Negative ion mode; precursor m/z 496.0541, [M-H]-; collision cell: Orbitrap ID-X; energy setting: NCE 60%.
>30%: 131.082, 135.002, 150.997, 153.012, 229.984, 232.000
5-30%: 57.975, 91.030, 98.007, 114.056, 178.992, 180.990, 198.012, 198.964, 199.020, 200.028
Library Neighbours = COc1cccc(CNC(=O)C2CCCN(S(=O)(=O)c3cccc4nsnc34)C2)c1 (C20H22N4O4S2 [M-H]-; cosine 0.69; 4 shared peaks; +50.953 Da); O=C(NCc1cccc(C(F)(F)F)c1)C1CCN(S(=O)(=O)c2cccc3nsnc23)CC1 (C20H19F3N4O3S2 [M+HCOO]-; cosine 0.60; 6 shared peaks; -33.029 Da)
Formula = C17H19N7O5S3
Class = Organic acids and derivatives > Carboxylic acids and derivatives > Amino acids, peptides, and analogues
Groups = carboxylic acid; amide; sulfonamide; guanidine; benzene ring; thiophene
Smiles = NC(N)=NCCCC(NC(=O)c1sccc1NS(=O)(=O)c1cccc2nsnc12)C(=O)O
